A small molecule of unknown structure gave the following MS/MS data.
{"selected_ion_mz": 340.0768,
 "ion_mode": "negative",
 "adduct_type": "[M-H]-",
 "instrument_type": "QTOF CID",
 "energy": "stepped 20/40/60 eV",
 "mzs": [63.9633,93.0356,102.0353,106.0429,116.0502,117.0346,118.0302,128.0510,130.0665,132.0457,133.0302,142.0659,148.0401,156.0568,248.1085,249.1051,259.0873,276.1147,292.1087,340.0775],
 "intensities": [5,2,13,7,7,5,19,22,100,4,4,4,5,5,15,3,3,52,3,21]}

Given [M-H]-, one obtains M = 340.0768 + 1.0073 = 341.0841 Da.
At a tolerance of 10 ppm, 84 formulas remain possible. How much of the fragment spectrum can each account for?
C14H16FN3O4S -1.4 ppm, 100%
C17H15N3O3S +1.9 ppm, 100%
C15H20NO4PS -2.9 ppm, 100%
Result: C17H15N3O3S (+1.9 ppm, RDBE 12). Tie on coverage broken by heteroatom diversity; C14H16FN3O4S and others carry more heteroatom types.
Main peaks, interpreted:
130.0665 C9H8N-, loss of C8H6N2O3S
128.0510 C9H6N-, loss of C8H8N2O3S
118.0302 C7H4NO-, loss of C10H10N2O2S
116.0502 C8H6N-, loss of C9H8N2O3S
102.0353 C7H4N-, loss of C10H10N2O3S
Substructures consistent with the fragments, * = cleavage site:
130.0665 *C(C)c1ccc(C#N)cc1
128.0510 *C(C)c1ccc(C#N)cc1
118.0302 *c1noc2ccccc12
116.0502 *C(*)c1ccc(C#N)cc1
It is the C17H15N3O3S compound drawn as CC(NS(=O)(=O)Cc1noc2ccccc12)c1ccc(C#N)cc1.
No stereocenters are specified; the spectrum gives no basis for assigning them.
